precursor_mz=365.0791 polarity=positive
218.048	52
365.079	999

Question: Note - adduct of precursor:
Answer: [M+H]+
Question: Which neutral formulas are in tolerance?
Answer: C17H17O7P (+1.7 ppm), C19H13ClN4O2 (-2.4 ppm), C10H15ClFN8O2P (-2.7 ppm), C13H18Cl2N4O4 (+3.6 ppm), C15H22FO3PS2 (-3.8 ppm); 76 CHNOPSFCl formulas within 5 ppm
Question: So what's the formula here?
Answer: C19H13ClN4O2
Question: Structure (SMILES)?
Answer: c12cnccn1c(Nc1cccc(C(=O)O)c1)c(-c1cccc(Cl)c1)n2
Question: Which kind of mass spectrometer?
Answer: Orbitrap ID-X
Question: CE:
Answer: NCE 20%
